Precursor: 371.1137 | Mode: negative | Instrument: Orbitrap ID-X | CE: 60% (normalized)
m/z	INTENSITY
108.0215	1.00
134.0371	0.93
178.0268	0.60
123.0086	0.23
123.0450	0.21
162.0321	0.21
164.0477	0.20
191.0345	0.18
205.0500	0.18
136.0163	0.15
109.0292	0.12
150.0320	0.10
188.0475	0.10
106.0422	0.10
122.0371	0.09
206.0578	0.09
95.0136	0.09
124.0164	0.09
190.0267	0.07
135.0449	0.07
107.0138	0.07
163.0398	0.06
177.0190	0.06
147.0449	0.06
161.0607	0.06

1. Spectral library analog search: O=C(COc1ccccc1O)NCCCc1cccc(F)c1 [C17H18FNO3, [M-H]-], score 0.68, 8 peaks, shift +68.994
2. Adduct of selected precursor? [M-H]-
3. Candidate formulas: C20H20O7 (+0.2 ppm), C12H22ClFN4O6 (-0.6 ppm), C13H23ClF2N4O2S (+3.1 ppm), C18H26Cl2N2S (+4.3 ppm); 60 CHNOPSFCl formulas within 5 ppm
4. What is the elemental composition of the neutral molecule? C20H20O7
5. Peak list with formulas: 191.0345 C10H7O4-, 178.0268 C9H6O4-, 164.0477 C9H8O3-, 162.0321 C9H6O3-, 134.0371 C8H6O2-, 123.0450 C7H7O2-, 123.0086 C6H3O3-, 108.0215 C6H4O2-
6. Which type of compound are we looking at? Lignans, neolignans and related compounds > Dibenzylbutane lignans
7. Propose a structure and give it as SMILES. O1C(C)(C(=O)c2ccc(O)c(OC)c2)C1(C)C(=O)c1ccc(O)c(OC)c1
